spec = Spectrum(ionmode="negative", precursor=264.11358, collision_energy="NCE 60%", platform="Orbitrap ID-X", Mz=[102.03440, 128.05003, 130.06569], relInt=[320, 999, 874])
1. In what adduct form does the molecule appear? [M-H]-
2. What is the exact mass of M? 265.1215
3. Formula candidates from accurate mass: C8H19N5O3S (0.0 ppm), C8H16F5N3O (-1.9 ppm), C11H15F4N3 (+2.4 ppm), C16H15N3O (-2.5 ppm); 6 CHNOPSFCl formulas within 5 ppm
4. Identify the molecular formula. C16H15N3O
5. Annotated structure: c1c(C#N)cccc1C(C)C(=O)Nc1cnccc1C
